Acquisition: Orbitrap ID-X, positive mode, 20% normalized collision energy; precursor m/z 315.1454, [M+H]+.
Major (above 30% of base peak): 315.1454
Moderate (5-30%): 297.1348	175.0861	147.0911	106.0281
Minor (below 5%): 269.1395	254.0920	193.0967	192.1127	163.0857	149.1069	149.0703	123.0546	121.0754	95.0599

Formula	C16H18N4O3
Smiles	c1(C(=O)N2CC(C(=O)O)CC(c3cnn(C)c3)C2)ccncc1
